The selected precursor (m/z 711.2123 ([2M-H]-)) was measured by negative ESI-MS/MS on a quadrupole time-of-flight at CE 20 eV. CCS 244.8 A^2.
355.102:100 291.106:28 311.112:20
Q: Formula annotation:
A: C15H15F3N4O3
Q: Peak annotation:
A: 355.102 C15H14F3N4O3-, 291.106 C14H13F2N4O-
Q: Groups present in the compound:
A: carboxylic acid; amide; pyrrolidine; pyrazole; pyrimidine; trifluoromethyl
Q: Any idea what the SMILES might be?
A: Cc1cc2ncc(C(=O)N3CCC(C(=O)O)(C(F)(F)F)C3)c(C)n2n1
